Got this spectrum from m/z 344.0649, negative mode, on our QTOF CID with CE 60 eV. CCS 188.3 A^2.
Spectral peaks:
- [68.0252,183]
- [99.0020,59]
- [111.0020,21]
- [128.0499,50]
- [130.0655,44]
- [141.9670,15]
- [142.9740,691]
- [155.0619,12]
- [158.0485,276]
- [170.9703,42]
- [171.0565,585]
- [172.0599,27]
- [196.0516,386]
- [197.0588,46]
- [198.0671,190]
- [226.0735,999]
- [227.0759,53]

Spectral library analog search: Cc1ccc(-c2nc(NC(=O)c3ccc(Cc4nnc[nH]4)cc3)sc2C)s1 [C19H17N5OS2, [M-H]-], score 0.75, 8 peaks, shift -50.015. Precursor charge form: [M-H]-. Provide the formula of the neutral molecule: C15H15N5OS2. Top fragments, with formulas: 171.0565 C10H7N2O-, 170.9703 C5H3N2OS2-, 142.9740 C4H3N2S2-, 68.0252 C2H2N3-. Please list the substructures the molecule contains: amide, thioether, benzene ring, thiazole. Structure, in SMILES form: CSc1sc(NC(=O)c2ccc(Cn3cncn3)cc2)nc1C.
